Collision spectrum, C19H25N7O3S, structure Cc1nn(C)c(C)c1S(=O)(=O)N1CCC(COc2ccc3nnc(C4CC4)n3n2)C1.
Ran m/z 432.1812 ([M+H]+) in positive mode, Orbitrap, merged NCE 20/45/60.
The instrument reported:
>30%: 173.0380 [C6H9N2O2S+], 432.1829 [C19H26N7O3S+]
5-30%: 56.0492 [C3H6N+], 82.0648 [C5H8N+], 94.0648 [C6H8N+], 125.0707, 177.0771 [C8H9N4O+], 204.0659, 229.0799, 256.1118
<5%: 54.0335 [C3H4N+], 109.0758 [C6H9N2+], 136.0214, 176.0706, 281.0755, 349.1083
